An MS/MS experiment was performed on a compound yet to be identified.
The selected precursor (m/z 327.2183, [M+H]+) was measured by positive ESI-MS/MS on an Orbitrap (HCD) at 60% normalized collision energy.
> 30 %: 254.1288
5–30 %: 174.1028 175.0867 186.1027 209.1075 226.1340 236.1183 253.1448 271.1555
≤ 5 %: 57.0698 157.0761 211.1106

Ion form [M+H]+; neutral M computed as 327.2183 - 1.0073 = 326.2110.
Accurate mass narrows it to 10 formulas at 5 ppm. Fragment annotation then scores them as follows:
C11H28ClFN8 +0.2 ppm, 58%
C19H26N4O +1.1 ppm, 93%
C15H31FO6 +1.7 ppm, 14%
C9H24F2N10O +2.3 ppm, 91%
C11H30N6O3S +3.1 ppm, 61%
Rather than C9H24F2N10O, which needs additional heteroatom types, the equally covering C19H26N4O is selected (+1.1 ppm, RDBE 9).
Fragment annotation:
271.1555 C15H19N4O+, loss of butene (C4H8)
254.1288 C15H16N3O+, loss of C4H11N
236.1183 C15H14N3+, loss of C4H13NO
226.1340 C14H16N3+, loss of C5H11NO
186.1027 C11H12N3+, loss of C8H15NO
Substructure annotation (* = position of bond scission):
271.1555 *NC(=O)C1CCN(c2ccc3c(C)cc(C)nc3n2)C1
254.1288 *C(=O)C1CCN(c2ccc3c(C)cc(C)nc3n2)C1
226.1340 *C1CCN(c2ccc3c(C)cc(C)nc3n2)C1
Spectrum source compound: Cc1cc(C)c2ccc(N3CCC(C(=O)NC(C)(C)C)C3)nc2n1, C19H26N4O.
